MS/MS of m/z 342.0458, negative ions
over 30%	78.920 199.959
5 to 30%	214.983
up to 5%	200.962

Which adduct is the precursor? [M-H]-
Neutral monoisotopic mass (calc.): 343.0532
Which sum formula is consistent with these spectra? C13H18BrN3O3
Suggested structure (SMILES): COc1ncc(NC(=O)NC2CC(CO)C2)c(C)c1Br
Assigned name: 1-(5-bromo-6-methoxy-4-methylpyridin-3-yl)-3-[(1s,3s)-3-(hydroxymethyl)cyclobutyl]urea
Which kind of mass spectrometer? Bruker timsTOF Pro 2
CE: 40 eV
Collision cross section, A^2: 175.3
